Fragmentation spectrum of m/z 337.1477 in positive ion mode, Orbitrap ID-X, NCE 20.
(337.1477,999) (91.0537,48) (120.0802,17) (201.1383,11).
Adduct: [M+H]+
Formula: C19H20N4S
Fragments: 91.0537 C7H7+
Diagnostic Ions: 91.0537 = benzyl/tropylium
Groups: tertiary amine; benzene ring; pyridine; pyrrolidine; thiazole
Smiles: c1ccc(CN2CC3CN(c4nc5cnccc5s4)CC3C2)cc1
